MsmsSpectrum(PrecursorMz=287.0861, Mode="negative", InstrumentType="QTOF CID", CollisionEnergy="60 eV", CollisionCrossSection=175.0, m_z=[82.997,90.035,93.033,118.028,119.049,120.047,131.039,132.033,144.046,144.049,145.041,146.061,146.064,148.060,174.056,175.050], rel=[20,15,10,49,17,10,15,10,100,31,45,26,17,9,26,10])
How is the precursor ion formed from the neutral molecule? [M-H]-. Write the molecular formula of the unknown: C15H16N2O2S. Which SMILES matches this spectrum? CC(NCc1ccsc1)c1ccc2c(c1)NC(=O)CO2. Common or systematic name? 6-(1-{[(thiophen-3-yl)methyl]amino}ethyl)-3,4-dihydro-2H-1,4-benzoxazin-3-one.
